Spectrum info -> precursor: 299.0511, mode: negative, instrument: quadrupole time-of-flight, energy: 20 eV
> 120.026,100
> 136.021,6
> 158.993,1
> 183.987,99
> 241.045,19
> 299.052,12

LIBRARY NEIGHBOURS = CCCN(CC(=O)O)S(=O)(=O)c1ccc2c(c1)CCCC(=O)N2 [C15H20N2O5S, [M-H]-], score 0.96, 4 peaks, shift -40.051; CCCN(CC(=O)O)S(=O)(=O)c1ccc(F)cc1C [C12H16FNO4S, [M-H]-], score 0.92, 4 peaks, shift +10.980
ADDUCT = [M-H]-
NEUTRAL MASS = 300.0580
CANDIDATE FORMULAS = C12H13FN2O4S (+1.2 ppm), C8H12F3N4O3P (-5.1 ppm), C12H14ClFN4S (-9.3 ppm); 62 CHNOPSFCl formulas within 10 ppm
FORMULA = C12H13FN2O4S
GROUPS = carboxylic acid; nitrile; sulfonamide; benzene ring; aryl fluoride
SMILES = CCCN(CC(=O)O)S(=O)(=O)c1ccc(F)cc1C#N
